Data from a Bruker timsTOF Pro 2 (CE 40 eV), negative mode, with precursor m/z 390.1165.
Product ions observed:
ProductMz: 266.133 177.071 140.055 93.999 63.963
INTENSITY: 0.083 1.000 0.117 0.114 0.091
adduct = [M+HCOO]-
neutral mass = 345.1181
formula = C14H23N3O3S2
precursor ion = C15H24N3O5S2-
smiles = Cc1ccc(C(C)NC(=O)NC2CCCN(S(C)(=O)=O)C2)s1
